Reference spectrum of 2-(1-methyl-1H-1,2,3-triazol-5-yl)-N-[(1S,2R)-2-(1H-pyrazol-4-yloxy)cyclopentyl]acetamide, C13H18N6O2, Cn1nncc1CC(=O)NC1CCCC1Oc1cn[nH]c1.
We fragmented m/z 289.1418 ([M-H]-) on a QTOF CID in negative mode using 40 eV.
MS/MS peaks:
strong (>30%): 82.018 122.036 [C5H4N3O-]
medium (5-30%): 79.006 [C4HNO-] 96.057 [C4H6N3-] 137.072 [C7H9N2O-] 166.099 [C8H12N3O-]
weak (<5%): 83.025 [C3H3N2O-] 92.050 [C6H6N-] 94.041 [C4H4N3-] 95.025 [C4H3N2O-] 109.076 [C6H9N2-] 149.072 [C8H9N2O-]
CCS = 166.7
